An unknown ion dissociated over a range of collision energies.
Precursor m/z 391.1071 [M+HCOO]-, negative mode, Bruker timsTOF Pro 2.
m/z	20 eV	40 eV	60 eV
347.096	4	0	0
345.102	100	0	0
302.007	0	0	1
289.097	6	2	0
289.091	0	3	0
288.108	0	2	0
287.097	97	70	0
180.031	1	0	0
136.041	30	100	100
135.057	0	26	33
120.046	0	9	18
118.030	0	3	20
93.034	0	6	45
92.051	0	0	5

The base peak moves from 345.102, C18H18ClN2O3-, at the lowest energy to 136.041, C7H6NO2-, at the highest.
Question: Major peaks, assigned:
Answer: 345.102 C18H18ClN2O3-, 136.041 C7H6NO2-, 120.046 C7H6NO-, 118.030 C7H4NO-, 93.034 C6H5O-
Question: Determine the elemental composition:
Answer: C18H19ClN2O3
Question: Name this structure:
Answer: 4-({[3-(4-chlorophenyl)propyl]carbamoyl}methoxy)benzamide
Question: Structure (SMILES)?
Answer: NC(=O)c1ccc(OCC(=O)NCCCc2ccc(Cl)cc2)cc1
